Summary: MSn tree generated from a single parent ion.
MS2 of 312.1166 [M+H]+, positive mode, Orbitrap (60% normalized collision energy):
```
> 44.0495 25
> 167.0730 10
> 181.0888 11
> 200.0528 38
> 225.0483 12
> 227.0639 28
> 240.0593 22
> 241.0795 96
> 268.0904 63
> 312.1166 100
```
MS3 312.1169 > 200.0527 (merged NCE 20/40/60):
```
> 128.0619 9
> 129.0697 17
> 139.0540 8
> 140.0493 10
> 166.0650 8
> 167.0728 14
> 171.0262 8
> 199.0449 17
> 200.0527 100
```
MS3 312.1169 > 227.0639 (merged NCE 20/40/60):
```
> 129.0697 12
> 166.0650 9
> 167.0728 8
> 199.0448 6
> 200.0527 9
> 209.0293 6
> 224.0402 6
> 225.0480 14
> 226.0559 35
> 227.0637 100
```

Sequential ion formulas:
C17H18N3OS+ -(C4H7NO)-> C13H11N2S+
Formula	C17H17N3OS
Name	4-{6-methyl-5-phenylthieno[2,3-d]pyrimidin-4-yl}morpholine
Smiles	Cc1sc2ncnc(N3CCOCC3)c2c1-c1ccccc1
